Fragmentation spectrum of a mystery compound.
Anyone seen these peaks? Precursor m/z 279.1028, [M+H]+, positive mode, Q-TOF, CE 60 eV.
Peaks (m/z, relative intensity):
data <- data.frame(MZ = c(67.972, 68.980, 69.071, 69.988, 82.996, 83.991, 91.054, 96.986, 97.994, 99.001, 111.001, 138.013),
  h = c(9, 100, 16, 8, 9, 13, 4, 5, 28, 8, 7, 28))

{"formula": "C11H14N6OS", "smiles": "CC(C(=O)NCc1nc(-c2nn[nH]n2)cs1)C1CC1", "name": "2-cyclopropyl-N-{[4-(2H-1,2,3,4-tetrazol-5-yl)-1,3-thiazol-2-yl]methyl}propanamide"}
